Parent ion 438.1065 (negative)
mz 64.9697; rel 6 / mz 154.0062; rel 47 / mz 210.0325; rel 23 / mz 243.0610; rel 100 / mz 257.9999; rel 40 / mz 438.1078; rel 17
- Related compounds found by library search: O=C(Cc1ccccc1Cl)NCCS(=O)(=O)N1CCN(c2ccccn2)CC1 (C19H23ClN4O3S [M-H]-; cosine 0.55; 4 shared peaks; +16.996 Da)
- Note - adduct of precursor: [M-H]-
- Which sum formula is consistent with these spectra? C20H23ClFN3O3S
- Major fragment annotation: 257.9999 C10H9ClNO3S-; 243.0610 C10H12FN2O2S-; 64.9697 HO2S-
- Interpret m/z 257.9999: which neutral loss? C10H13FN2
- Which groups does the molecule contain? amide; aniline nitrogen; sulfonamide; benzene ring; piperazine; aryl fluoride; aryl chloride
- Molecular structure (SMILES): O=C(NCCCS(=O)(=O)N1CCN(c2ccc(F)cc2)CC1)c1ccc(Cl)cc1
- Instrument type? Orbitrap ID-X
- Which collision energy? NCE 20%
